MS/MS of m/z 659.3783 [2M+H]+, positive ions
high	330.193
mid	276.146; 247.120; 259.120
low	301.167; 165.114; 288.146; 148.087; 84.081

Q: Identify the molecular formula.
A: C17H23N5O2
Q: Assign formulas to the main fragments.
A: 330.193 C17H24N5O2+, 301.167 C16H21N4O2+, 276.146 C13H18N5O2+, 259.120 C13H15N4O2+, 247.120 C12H15N4O2+, 165.114 C8H13N4+
Q: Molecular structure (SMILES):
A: O=C1CC(C(=O)N2CCN(c3ncccn3)CC2)CN1CC1CC1
Q: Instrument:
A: Bruker timsTOF Pro 2
Q: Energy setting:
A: stepped 20/40/60 eV
Q: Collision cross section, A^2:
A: 253.8
